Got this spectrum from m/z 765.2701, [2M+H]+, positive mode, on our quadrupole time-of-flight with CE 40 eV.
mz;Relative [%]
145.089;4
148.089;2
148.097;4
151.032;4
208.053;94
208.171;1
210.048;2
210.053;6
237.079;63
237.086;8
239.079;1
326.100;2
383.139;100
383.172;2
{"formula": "C19H19ClN6O", "fragments": "383.139 C19H20ClN6O+, 237.079 C12H14ClN2O+, 208.053 C11H11ClNO+, 151.032 C9H8Cl+, 145.089 C10H11N+", "smiles": "O=C(NCc1nnnn1-c1ccccc1)C1CNCC1c1ccc(Cl)cc1"}
